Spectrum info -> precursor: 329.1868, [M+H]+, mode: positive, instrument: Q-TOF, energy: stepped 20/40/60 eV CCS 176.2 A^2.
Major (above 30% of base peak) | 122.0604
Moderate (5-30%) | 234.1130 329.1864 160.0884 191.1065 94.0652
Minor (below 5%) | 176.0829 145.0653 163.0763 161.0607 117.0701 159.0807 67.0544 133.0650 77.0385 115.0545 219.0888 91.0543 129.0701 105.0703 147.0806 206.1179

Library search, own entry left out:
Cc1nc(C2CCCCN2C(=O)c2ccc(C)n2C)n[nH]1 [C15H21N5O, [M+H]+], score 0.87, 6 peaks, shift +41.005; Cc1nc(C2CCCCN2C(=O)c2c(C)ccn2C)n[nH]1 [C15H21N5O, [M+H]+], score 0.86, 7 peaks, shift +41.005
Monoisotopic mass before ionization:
328.1787
What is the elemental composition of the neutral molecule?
C19H24N2O3
Note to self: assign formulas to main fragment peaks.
234.1130 C13H16NO3+; 191.1065 C12H15O2+; 176.0829 C11H12O2+; 163.0763 C10H11O2+; 160.0884 C11H12O+; 145.0653 C10H9O+; 122.0604 C7H8NO+; 94.0652 C6H8N+
Assigned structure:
COc1cc2c(cc1OC)CCN(C(=O)c1ccc(C)n1C)CC2
